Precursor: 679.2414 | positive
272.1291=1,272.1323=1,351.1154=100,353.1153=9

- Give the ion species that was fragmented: [2M+Na]+
- Candidate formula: C15H21FN2O3S
- Instrument: Bruker timsTOF Pro 2
- Which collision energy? 60 eV
- CCS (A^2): 249.0
